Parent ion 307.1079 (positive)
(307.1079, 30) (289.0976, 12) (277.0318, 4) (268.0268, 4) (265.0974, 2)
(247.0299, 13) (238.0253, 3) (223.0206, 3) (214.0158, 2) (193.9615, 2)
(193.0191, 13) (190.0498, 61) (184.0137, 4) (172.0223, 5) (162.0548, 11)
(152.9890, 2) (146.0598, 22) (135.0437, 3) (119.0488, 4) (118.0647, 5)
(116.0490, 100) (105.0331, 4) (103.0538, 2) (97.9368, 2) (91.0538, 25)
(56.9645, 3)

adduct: [M+H]+
candidate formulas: C18H14N2O3 (+0.6 ppm), C15H18ClF3O (+2.6 ppm), C7H17ClF2N6O3 (-4.1 ppm); 27 CHNOPSFCl formulas within 5 ppm
formula: C18H14N2O3
fragments: 289.0976 C18H13N2O2+, 162.0548 C9H8NO2+, 146.0598 C9H8NO+, 116.0490 C8H6N+, 91.0538 C7H7+
smiles: n1cc(-c2ccccc2)oc1C(=O)Nc1cccc(C(C)=O)c1
instrument: Orbitrap ID-X
collision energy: NCE 20/30/60 merged
